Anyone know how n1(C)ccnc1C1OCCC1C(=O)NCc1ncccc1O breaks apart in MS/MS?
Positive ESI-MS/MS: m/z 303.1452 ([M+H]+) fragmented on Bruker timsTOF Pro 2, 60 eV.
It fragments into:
mz,intensity,formula
107.061,100,C6H7N2+
108.045,83,C6H6NO+
121.076,71,C7H9N2+
122.084,55,C7H10N2+
120.069,49,C7H8N2+
123.092,43,C7H11N2+
133.077,42,C8H9N2+
80.050,41,C5H6N+
111.056,37,C5H7N2O+
119.061,36,C7H7N2+
135.092,34,C8H11N2+
83.061,30,C4H7N2+
CCS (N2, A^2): 171.1
